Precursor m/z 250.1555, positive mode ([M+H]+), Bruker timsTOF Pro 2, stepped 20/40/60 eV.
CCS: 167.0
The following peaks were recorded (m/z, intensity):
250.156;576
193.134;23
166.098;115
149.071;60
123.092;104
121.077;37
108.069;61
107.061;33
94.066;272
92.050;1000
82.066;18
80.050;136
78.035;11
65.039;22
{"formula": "C13H19N3O2", "groups": "urea, pyridine", "smiles": "CN(Cc1cccnc1)C(=O)NC1CCOCC1"}
